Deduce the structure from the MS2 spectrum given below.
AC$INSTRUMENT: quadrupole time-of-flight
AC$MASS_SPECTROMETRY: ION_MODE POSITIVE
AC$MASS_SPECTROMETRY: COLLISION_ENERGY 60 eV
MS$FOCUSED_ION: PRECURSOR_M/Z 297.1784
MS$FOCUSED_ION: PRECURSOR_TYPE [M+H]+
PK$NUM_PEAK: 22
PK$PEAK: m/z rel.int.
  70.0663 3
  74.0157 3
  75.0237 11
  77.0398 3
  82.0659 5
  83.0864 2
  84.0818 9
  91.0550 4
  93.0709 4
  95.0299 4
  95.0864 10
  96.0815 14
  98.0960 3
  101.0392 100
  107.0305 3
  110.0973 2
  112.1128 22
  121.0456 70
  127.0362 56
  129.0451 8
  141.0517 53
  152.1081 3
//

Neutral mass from [M+H]+: 297.1784 - 1.0073 = 296.1711 Da.
Got 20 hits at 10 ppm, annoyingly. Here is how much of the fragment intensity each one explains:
C16H22F2N2O +3.7 ppm, 97%
C16H25FN2S -3.8 ppm, 67%
C19H21FN2 +7.6 ppm, 69%
The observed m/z 127.0362 matches C7H5F2+, which is contained in C16H22F2N2O and absent from C19H21FN2.
Going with C16H22F2N2O here - most fragments fit it, +3.7 ppm off, RDBE 6.
With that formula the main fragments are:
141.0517 C8H7F2+, loss of C8H16N2O
127.0362 C7H5F2+, loss of C9H18N2O
112.1128 C7H14N+, loss of C9H9F2NO
96.0815 C6H10N+, loss of C10H13F2NO
95.0864 C7H11+, loss of C9H12F2N2O
84.0818 C5H10N+, loss of C11H13F2NO; tetrahydropyridinium (piperidine type)
82.0659 C5H8N+, loss of C11H15F2NO
Proposed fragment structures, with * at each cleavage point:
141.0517 *CCc1cc(F)ccc1F
127.0362 *Cc1cc(F)ccc1F
96.0815 *C1C(C)CCCN1*
84.0818 *CC(C)C(*)CN
Assigned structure CC1CCCN(C(=O)CCc2cc(F)ccc2F)C1CN; molecular formula C16H22F2N2O.
